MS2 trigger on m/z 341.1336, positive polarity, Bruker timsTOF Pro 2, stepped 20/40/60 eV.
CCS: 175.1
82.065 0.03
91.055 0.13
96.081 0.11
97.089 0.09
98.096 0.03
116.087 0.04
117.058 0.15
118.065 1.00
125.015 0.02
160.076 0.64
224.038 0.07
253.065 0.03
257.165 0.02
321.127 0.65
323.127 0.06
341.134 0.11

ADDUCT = [M+H]+
FORMULA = C16H21FN2O3S
DIAGNOSTIC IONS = 91.055 = benzyl/tropylium
SMILES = CC(=O)N1CCc2ccc(S(=O)(=O)N3CCCC(C)(F)C3)cc21
NAME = 1-{6-[(3-fluoro-3-methylpiperidin-1-yl)sulfonyl]-2,3-dihydro-1H-indol-1-yl}ethan-1-one
